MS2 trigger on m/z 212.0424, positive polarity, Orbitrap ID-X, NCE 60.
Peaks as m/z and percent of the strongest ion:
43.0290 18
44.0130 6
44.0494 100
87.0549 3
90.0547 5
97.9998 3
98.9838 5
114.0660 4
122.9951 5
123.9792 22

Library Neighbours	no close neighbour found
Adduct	[M+H]+
Neutral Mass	211.0358
Formula	C4H10N3O5P
Fragments	44.0494 C2H6N+; 44.0130 CH2NO+; 43.0290 CH3N2+
Class	Organic acids and derivatives > Carboxylic acids and derivatives > Amino acids, peptides, and analogues
Smiles	CN(CC(=O)O)C(N)=NP(=O)(O)O
Name	Phosphocreatine
Main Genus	Homo
